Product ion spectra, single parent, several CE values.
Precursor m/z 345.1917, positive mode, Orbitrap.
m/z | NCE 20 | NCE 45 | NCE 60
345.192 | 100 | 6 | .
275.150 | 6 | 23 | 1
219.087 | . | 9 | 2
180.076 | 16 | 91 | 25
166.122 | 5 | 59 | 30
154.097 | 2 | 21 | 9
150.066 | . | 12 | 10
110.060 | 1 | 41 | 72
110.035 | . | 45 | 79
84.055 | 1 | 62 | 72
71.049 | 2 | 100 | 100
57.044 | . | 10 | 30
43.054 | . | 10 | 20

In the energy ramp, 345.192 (C18H25N4O3+) starts as the base peak and 71.049 (C4H7O+) ends as it.
{"adduct": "[M+H]+", "fragments": "275.150 C14H19N4O2+, 180.076 C8H10N3O2+, 166.122 C10H16NO+, 154.097 C7H12N3O+, 150.066 C7H8N3O+, 110.060 C6H8NO+, 110.035 C4H4N3O+, 84.055 C3H6N3+", "formula": "C18H24N4O3", "smiles": "CCCCOc1ccc(NC(=O)Nc2cnn(C3CCOC3)c2)cc1"}
